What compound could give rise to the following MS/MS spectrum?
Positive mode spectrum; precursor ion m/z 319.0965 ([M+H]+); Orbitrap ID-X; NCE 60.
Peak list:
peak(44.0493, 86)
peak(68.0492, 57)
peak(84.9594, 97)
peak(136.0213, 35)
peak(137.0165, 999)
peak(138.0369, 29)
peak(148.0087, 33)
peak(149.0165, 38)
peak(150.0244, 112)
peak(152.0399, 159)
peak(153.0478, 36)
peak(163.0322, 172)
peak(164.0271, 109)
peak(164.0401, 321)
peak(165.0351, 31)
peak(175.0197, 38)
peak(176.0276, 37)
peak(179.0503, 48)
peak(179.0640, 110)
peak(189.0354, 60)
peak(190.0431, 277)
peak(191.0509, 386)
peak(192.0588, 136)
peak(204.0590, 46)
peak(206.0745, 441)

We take [M+H]+, so the intact neutral weighs 319.0965 - 1.0073 = 318.0892 Da.
Exam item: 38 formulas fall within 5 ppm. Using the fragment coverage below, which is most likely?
C8H15ClN10S +0.6 ppm, 59%
C8H14F4N6OS +2.0 ppm, 59%
C12H18N2O6S +2.1 ppm, 53%
C13H14N6O2S -2.1 ppm, 93%
C9H17ClF2N4O4 -4.5 ppm, 59%
The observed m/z 206.0745 matches C10H12N3S+, which is contained in C13H14N6O2S and absent from C8H15ClN10S.
Preferred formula C13H14N6O2S -- -2.1 ppm, RDBE 10, strongest fragment support.
Sub-formulas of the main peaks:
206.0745 C10H12N3S+, loss of C3H3N3O2
191.0509 C9H9N3S+, loss of C4H6N3O2
190.0431 C9H8N3S+, loss of C4H7N3O2
164.0401 C8H8N2S+, loss of C5H7N4O2
137.0165 C6H5N2S+, loss of C7H10N4O2
Taken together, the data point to CCc1cc2c(NCCn3cc(C(=O)O)nn3)ncnc2s1 (C13H14N6O2S).
